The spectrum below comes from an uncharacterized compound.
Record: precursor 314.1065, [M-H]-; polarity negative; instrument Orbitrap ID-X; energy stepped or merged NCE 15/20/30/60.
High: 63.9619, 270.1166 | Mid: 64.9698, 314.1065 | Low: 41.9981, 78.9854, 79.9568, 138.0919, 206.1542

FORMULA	C14H21NO5S
GROUPS	carboxylic acid, amide, sulfone
SMILES	O=C(O)C1(C(=O)NCC2CCS(=O)(=O)C2)CC2(CCC2)C1
